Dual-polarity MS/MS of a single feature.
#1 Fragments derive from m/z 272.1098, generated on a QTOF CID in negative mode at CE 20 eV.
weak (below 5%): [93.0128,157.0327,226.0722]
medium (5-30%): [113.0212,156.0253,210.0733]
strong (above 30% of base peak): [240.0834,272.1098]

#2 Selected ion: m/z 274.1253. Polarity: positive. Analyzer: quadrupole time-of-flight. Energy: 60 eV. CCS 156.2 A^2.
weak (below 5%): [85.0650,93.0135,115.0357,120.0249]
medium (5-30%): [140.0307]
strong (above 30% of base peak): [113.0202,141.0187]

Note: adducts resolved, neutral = 273.1171 from 272.1098 as [M-H]-; 273.1180 from 274.1253 as [M+H]+.
From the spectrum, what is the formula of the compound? C13H17F2NO3. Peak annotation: from the [M+H]+ precursor, 140.0307 C7H4F2N+, 113.0202 C6H3F2+. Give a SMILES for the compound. COCC(C)(CCO)NC(=O)c1ccc(F)c(F)c1. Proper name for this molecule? 3,4-difluoro-N-(4-hydroxy-1-methoxy-2-methylbutan-2-yl)benzamide.
